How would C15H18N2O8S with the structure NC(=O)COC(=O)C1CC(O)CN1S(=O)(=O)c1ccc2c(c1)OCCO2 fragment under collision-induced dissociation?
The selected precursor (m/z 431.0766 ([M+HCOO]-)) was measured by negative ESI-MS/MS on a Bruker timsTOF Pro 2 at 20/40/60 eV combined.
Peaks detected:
"135.0456","0.18"
"199.0067","1.00"
"385.0688","0.07"
Collision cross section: 186.2
